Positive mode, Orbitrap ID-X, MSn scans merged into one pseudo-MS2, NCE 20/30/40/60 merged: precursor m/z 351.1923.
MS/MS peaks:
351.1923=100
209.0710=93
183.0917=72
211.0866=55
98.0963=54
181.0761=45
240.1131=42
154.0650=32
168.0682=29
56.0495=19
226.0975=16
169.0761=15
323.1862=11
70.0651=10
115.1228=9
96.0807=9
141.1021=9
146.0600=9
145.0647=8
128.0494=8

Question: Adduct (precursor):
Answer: [M+H]+
Question: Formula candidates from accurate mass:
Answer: C11H26N8O3S (+0.5 ppm), C19H22N6O (-1.4 ppm), C16H31FN2OS2 (-3.3 ppm); 20 CHNOPSFCl formulas within 5 ppm
Question: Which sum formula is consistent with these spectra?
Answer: C19H22N6O
Question: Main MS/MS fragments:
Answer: 141.1021 C7H13N2O+; 128.0494 C9H6N+; 115.1228 C6H15N2+; 98.0963 C6H12N+; 96.0807 C6H10N+; 70.0651 C4H8N+; 56.0495 C3H6N+
Question: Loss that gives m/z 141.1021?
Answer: C12H10N4
Question: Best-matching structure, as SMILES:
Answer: Cc1c(C(=O)N2CCC(C)(CN)C2)nnn1-c1ccc2ncccc2c1
